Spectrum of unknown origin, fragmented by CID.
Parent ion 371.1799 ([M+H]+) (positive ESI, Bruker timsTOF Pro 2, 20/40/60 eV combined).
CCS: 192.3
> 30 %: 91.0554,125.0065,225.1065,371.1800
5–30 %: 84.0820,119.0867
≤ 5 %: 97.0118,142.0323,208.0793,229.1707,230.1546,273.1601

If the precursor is [M+H]+, then M = 371.1799 - 1.0073 = 370.1726 Da.
Of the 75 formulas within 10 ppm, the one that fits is C21H26N2O2S (+3.0 ppm, RDBE 10).
Annotated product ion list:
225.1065 C11H17N2OS+, loss of C10H10O
125.0065 C6H5OS+, loss of C15H22N2O
119.0867 C9H11+, loss of C12H16N2O2S
97.0118 C5H5S+, loss of C16H22N2O2
91.0554 C7H7+, loss of C14H20N2O2S; benzyl/tropylium
84.0820 C5H10N+, loss of C16H17NO2S; tetrahydropyridinium (piperidine type)
Substructure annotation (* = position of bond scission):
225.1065 *N1CCC(NC(=O)c2ccc(C)s2)CC1
125.0065 *C(=O)c1ccc(C)s1
119.0867 *C(CC)c1ccccc1
97.0118 *c1ccc(C)s1
The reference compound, CCC(C(=O)N1CCC(NC(=O)c2ccc(C)s2)CC1)c1ccccc1, has the formula C21H26N2O2S.
